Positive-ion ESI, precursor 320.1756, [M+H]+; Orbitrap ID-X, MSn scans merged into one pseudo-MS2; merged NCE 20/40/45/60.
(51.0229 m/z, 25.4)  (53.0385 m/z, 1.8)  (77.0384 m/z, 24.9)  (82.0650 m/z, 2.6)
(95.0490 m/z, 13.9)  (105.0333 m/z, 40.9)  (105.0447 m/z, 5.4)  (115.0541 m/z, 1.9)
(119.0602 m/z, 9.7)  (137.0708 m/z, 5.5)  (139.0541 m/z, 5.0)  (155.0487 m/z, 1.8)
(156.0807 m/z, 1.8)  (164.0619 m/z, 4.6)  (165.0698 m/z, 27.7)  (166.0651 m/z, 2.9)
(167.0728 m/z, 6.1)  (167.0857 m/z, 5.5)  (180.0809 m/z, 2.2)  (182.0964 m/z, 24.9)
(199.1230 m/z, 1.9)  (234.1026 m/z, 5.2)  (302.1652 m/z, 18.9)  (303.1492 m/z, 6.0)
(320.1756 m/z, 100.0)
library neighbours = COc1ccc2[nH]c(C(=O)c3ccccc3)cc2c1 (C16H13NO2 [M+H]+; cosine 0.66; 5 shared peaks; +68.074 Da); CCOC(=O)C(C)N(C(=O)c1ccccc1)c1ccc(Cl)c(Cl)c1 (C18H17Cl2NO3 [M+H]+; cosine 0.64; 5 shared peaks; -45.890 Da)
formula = C20H21N3O
fragments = 302.1652 C20H20N3+, 182.0964 C13H12N+, 167.0728 C12H9N+, 165.0698 C13H9+, 119.0602 C7H7N2+, 105.0333 C7H5O+, 77.0384 C6H5+, 51.0229 C4H3+
diagnostic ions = 105.0333 = benzoyl, 77.0384 = phenyl
smiles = C(=O)(NNC1=NC2(CCCC2)Cc2ccccc21)c1ccccc1
